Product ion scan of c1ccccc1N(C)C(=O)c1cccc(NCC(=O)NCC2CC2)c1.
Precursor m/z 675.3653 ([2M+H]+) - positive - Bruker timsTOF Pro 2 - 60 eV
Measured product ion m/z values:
100.0769	5	C5H10NO+
100.1131	3
106.0660	2	C7H8N+
132.0456	7	C8H6NO+
134.0584	5
148.0759	4	C9H10NO+
160.0414	4	C9H6NO2+
160.0771	3	C10H10NO+
186.0931	3	C12H12NO+
203.1181	3	C12H15N2O+
218.0848	11
231.1130	46	C13H15N2O2+
239.1176	100
240.1134	3	C14H14N3O+
